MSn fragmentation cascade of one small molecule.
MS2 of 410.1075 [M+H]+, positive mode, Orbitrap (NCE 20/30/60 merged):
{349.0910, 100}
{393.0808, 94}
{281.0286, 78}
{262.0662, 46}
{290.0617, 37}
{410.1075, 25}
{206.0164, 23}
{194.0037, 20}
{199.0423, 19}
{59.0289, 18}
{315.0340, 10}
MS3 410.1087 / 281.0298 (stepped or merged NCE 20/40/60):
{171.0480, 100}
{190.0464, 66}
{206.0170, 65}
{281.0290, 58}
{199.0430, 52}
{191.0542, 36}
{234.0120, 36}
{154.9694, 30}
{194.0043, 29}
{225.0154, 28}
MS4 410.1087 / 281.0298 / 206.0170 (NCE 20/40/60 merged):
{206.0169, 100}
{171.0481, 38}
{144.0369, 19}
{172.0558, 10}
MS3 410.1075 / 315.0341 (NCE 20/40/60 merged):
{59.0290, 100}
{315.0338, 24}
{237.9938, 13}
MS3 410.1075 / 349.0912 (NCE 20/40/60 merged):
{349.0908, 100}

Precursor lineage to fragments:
C19H19ClF2N3O3+, minus C6H11NO2 gives C13H8ClF2N2O+
C19H19ClF2N3O3+, minus C6H9N gives C13H10ClF2N2O3+
C19H19ClF2N3O3+, minus CH3NO2 gives C18H16ClF2N2O+
Question: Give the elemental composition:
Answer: C19H18ClF2N3O3
Question: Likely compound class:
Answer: Quinoline carboxylic acids
Question: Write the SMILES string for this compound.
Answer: NC1CN(c2c(F)cc3c(=O)c(C(=O)O)cn(C4CC4F)c3c2Cl)CC12CC2
Question: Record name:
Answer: Sitafloxacin
